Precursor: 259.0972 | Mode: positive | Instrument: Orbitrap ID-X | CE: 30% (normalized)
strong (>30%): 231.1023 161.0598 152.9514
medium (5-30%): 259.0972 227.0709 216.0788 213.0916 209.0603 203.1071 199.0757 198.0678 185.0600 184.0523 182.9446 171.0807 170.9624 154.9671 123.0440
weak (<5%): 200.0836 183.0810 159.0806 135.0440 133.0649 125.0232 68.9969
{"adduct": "[M+H]+", "formula": "C15H14O4", "name": "Yangonin", "smiles": "COc1ccc(C=Cc2cc(OC)cc(=O)o2)cc1", "reported_from": "Piper methysticum, Piper majusculum"}
